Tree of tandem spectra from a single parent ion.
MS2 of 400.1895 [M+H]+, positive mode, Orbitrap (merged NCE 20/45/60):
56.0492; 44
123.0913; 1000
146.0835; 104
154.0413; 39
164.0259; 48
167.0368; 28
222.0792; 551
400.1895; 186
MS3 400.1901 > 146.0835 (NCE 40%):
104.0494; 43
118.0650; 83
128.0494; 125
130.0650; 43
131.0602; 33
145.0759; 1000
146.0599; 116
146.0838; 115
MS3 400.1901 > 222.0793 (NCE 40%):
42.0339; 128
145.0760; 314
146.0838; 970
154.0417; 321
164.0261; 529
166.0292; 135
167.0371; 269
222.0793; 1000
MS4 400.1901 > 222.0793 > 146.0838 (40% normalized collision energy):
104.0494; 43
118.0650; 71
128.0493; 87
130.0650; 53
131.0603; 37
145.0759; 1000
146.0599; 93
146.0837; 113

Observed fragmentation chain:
C21H27ClN5O+ -(C12H17ClN3O)-> C9H10N2+
C21H27ClN5O+ -(C10H14N2O)-> C11H13ClN3+ -(C2H3ClN)-> C9H10N2+
{"formula": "C21H26ClN5O", "smiles": "Cc1nn(-c2ccc(Cl)cc2)c(NC(=O)C(C)Cc2c(C)nn(C)c2C)c1C"}
